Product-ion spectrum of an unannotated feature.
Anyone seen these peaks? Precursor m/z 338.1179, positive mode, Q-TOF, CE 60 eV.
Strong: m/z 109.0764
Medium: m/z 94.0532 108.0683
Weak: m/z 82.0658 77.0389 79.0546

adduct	[M+H]+
neutral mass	337.1096
precursor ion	C15H20N3O4S+
fragments	109.0764 C6H9N2+; 108.0683 C6H8N2+; 94.0532 C5H6N2+; 77.0389 C6H5+
diagnostic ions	77.0389 = phenyl
formula	C15H19N3O4S
rdbe	8
groups	carboxylic acid; sulfonamide; benzene ring; pyrazole
smiles	CCc1cc(CNS(=O)(=O)c2cc(C(=O)O)cc(C)c2C)[nH]n1
name	3-{[(3-ethyl-1H-pyrazol-5-yl)methyl]sulfamoyl}-4,5-dimethylbenzoic acid
